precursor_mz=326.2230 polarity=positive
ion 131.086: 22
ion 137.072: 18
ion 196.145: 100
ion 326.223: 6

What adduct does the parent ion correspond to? [M+H]+
Determine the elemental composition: C20H27N3O
Q: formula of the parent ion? C20H28N3O+
Major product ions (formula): 196.145 C10H18N3O+; 137.072 C7H9N2O+; 131.086 C10H11+
Which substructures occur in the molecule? amide; benzene ring; pyrazole
Elucidated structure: CCCc1cc(C(=O)N(CCC)C2CCc3ccccc3C2)[nH]n1
Which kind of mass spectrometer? Bruker timsTOF Pro 2
Collision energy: 20 eV
CCS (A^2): 183.4
